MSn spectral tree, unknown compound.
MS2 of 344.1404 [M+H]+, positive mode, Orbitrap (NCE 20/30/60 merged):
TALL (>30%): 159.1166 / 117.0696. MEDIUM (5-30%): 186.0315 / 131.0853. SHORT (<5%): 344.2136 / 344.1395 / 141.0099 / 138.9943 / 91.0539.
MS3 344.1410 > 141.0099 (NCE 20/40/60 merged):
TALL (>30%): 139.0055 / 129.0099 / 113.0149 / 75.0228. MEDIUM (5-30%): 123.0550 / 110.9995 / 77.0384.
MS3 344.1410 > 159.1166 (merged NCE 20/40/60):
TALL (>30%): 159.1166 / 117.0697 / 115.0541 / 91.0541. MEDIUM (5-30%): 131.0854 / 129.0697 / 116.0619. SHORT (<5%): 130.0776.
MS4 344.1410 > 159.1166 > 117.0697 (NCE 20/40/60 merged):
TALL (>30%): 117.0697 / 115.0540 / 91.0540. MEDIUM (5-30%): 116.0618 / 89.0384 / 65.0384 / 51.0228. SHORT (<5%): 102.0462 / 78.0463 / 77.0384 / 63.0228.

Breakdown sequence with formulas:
C20H23ClNO2+ -(C13H17NO)-> C7H6ClO+
C20H23ClNO2+ -(C8H8ClNO2)-> C12H15+ -(C3H6)-> C9H9+
Suggest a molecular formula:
C20H22ClNO2
What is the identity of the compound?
2-(4-chlorophenoxy)-N-[1-(5,6,7,8-tetrahydro-2-naphthalenyl)ethyl]acetamide
Any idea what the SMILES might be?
CC(NC(=O)COc1ccc(Cl)cc1)c1ccc2c(c1)CCCC2
